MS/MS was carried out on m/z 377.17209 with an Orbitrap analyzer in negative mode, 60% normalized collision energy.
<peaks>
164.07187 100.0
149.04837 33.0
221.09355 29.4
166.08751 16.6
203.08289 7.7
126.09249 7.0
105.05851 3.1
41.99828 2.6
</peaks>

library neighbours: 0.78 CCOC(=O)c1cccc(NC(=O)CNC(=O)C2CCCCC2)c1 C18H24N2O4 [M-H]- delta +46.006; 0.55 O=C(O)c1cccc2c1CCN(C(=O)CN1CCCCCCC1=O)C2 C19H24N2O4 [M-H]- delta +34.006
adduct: [M+HCOO]-
neutral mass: 332.1736
candidate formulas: C18H24N2O4 (+0.8 ppm), C15H28ClF3O2 (+2.7 ppm), C14H28F3O3P (+3.2 ppm), C13H24F4N2O3 (+4.8 ppm); 19 CHNOPSFCl formulas within 5 ppm
formula: C18H24N2O4
smiles: COC(=O)c1ccc(NC(=O)CNC(=O)C2CCCCC2)c(C)c1
